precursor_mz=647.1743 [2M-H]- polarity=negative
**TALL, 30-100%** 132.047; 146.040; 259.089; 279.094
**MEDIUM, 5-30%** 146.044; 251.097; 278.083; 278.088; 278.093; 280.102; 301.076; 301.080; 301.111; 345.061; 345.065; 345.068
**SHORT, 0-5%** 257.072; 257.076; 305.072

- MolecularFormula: C18H13FN2O3
- Tentative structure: O=C(O)Cc1cccc(NC(=O)c2cc(F)cc3cccnc23)c1
- MS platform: Bruker timsTOF Pro 2
- Collision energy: 60 eV
- CCS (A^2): 224.7
